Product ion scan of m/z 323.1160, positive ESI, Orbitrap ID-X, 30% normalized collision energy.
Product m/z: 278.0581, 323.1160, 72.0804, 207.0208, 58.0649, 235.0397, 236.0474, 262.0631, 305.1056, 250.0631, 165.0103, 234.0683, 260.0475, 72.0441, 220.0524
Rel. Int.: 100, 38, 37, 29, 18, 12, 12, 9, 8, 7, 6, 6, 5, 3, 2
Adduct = [M+H]+
Formula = C16H19ClN2O3
Fragments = 278.0581 C14H13ClNO3+, 207.0208 C11H8ClO2+, 72.0804 C4H10N+
Diagnostic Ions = 58.0649 = dimethyliminium
Smiles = c1(Cl)ccc(C2C(C(C)=O)=C(O)C(=O)N2CCN(C)C)cc1
